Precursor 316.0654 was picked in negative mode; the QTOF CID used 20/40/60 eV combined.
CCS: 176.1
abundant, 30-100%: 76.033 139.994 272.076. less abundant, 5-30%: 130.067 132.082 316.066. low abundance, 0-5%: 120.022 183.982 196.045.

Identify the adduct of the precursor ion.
[M-H]-
Based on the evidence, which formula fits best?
C16H15NO4S
Tentative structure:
CC1CN(S(=O)(=O)c2ccc(C(=O)O)cc2)c2ccccc21
